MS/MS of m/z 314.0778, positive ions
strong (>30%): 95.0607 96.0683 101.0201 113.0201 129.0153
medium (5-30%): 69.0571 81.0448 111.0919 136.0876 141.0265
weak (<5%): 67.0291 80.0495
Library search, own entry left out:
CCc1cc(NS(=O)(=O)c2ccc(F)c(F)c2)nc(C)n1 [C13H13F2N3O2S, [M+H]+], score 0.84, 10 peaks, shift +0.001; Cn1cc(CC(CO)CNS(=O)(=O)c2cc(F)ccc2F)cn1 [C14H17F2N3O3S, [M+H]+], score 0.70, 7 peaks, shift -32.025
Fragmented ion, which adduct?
[M+H]+
Molecular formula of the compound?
C13H13F2N3O2S
Annotated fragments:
113.0201 C6H3F2+; 95.0607 C5H7N2+
Translate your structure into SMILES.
CCc1cc(NS(=O)(=O)c2ccc(F)cc2F)nc(C)n1
MS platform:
Bruker timsTOF Pro 2
Which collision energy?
60 eV
CCS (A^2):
168.6
